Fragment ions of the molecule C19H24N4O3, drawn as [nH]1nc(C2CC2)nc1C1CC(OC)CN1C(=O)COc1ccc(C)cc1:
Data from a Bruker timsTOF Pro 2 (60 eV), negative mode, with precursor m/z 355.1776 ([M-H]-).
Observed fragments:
strong (>30%): 107.050 [C7H7O-]
medium (5-30%): 148.088 [C8H10N3-] 173.083 [C9H9N4-] 106.066 [C7H8N-] 175.099 [C9H11N4-] 106.042 [C5H4N3-]
weak (<5%): 105.034 [C7H5O-] 146.072 [C8H8N3-] 158.073 [C9H8N3-] 207.125 [C10H15N4O-] 91.028
Collision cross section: 201.9
